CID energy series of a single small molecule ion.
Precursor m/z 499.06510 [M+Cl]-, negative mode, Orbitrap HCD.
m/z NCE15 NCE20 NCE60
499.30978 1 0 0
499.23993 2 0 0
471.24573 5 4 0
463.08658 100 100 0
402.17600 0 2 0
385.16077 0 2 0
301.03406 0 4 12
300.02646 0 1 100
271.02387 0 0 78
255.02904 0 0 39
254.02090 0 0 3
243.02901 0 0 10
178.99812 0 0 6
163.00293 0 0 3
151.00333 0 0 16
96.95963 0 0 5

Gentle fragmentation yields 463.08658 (C21H19O12-) as the main ion, while stronger fragmentation makes 300.02646 (C15H8O7-) the main ion.
Label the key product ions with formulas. 463.08658 C21H19O12-; 300.02646 C15H8O7-; 271.02387 C14H7O6-; 255.02904 C14H7O5-; 151.00333 C7H3O4-. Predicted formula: C21H20O12. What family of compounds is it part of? Flavonoid glycosides. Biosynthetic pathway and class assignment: Shikimates and Phenylpropanoids; Flavonoids; Flavonols. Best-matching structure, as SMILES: O=c1c(OC2OC(CO)C(O)C(O)C2O)c(-c2ccc(O)c(O)c2)oc2cc(O)cc(O)c12. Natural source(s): Hypericum perforatum, Malus pumila, among others.
